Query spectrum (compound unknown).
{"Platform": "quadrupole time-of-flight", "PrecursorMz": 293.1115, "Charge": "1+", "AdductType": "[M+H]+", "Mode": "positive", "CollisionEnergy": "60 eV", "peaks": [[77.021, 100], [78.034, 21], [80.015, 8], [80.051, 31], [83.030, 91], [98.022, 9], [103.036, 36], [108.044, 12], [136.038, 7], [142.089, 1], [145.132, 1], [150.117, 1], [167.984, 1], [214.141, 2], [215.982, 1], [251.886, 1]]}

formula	C12H15F3N2O3
groups	amide, alcohol, trifluoromethyl
smiles	CCC(NC(=O)c1cc(C2CC2)no1)C(O)C(F)(F)F
